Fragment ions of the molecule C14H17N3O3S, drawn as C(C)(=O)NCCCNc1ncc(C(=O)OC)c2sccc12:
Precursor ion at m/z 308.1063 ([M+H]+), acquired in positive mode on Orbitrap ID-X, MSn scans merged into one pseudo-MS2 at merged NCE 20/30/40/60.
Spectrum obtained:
308.106;71 290.096;24 276.080;52 249.069;83 221.038;46
210.022;5 209.038;29 189.012;7 177.012;38 161.017;13
149.017;6 148.993;7 148.021;4 136.022;6 134.006;5
122.006;16 100.076;100 72.044;8 58.065;11 43.018;19
